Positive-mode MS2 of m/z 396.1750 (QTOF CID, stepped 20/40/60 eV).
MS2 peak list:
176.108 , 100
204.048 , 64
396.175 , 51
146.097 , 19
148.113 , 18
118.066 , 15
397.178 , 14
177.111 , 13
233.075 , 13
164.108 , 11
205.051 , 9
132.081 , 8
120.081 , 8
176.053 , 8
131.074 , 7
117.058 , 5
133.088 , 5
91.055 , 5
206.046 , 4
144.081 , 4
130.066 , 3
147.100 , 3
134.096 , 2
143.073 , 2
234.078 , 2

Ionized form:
[M+H]+
Theoretical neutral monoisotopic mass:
395.1667
Which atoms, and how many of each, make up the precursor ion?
C22H26N3O2S+
Fragment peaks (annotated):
233.075 C12H13N2OS+; 204.048 C11H10NOS+; 176.108 C11H14NO+; 164.108 C10H14NO+; 148.113 C10H14N+; 146.097 C10H12N+; 132.081 C9H10N+; 118.066 C8H8N+
Which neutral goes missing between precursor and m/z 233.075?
C10H13NO
So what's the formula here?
C22H25N3O2S
Structure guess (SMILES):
Cc1cc(C)c2c(C)c(C(=O)NCc3ccccc3N3CCOCC3)sc2n1
What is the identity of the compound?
3,4,6-trimethyl-N-{[2-(morpholin-4-yl)phenyl]methyl}thieno[2,3-b]pyridine-2-carboxamide
